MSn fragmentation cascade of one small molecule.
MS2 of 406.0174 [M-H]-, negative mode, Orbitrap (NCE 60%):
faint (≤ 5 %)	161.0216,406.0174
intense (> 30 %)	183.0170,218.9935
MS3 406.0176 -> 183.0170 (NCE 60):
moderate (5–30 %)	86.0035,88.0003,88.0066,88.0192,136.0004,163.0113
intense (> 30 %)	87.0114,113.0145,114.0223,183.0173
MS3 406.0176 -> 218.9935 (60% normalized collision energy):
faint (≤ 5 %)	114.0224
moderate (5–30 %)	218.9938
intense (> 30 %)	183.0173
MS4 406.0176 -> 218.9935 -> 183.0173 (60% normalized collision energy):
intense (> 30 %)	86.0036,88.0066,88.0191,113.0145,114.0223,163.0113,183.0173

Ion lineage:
C16H7ClF6N3O- -(C8H5ClF3NO)-> C8H2F3N2-
C16H7ClF6N3O- -(C8H4F3NO)-> C8H3ClF3N2- -(ClH)-> C8H2F3N2-
FORMULA: C16H8ClF6N3O
SMILES: O=C(Nc1ccc(C(F)(F)F)cc1)c1cc(Cl)cc2[nH]c(C(F)(F)F)nc12
